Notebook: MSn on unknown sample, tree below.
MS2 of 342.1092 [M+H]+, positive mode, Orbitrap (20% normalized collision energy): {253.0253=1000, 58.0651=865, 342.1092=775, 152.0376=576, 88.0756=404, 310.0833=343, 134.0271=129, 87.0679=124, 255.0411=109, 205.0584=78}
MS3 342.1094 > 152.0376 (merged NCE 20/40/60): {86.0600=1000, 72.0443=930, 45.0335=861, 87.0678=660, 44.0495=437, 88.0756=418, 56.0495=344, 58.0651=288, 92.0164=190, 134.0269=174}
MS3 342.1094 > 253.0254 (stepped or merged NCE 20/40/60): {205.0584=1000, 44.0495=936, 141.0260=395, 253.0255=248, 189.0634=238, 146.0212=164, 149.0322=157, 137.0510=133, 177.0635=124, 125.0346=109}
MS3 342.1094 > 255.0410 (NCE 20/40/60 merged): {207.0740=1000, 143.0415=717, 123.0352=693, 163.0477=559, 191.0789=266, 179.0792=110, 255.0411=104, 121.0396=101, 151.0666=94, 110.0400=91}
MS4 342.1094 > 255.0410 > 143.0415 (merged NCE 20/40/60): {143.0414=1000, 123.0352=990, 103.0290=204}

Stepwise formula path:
C12H19F3N3O3S+ -(C8H9F3N2)-> C4H10NO3S+
C12H19F3N3O3S+ -(C4H11NO)-> C8H8F3N2O2S+
C12H19F3N3O3S+ -(C4H9NO)-> C8H10F3N2O2S+ -(C2H5FO2S)-> C6H5F2N2+
formula	C12H18F3N3O3S
smiles	CCNc1ncc(S(=O)(=O)N(C)CCOC)cc1C(F)(F)F
